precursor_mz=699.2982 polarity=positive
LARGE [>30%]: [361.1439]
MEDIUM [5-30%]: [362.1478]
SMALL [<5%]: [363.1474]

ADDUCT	[2M+Na]+
FORMULA	C19H19FN4O
INSTRUMENT	Bruker timsTOF Pro 2
COLLISION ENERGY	40 eV
CCS	251.4
